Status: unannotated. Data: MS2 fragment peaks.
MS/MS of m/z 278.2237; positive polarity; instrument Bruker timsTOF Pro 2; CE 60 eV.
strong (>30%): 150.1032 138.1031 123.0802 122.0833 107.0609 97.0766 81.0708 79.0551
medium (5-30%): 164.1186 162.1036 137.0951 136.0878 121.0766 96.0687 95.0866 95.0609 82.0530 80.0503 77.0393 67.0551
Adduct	[M+H]+
Neutral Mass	277.2154
Precursor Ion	C16H28N3O+
Fragments	138.1031 C7H12N3+, 123.0802 C8H11O+, 107.0609 C6H7N2+
Formula	C16H27N3O
Smiles	CCc1cc(NCCCC2CCCCC2O)nc(C)n1
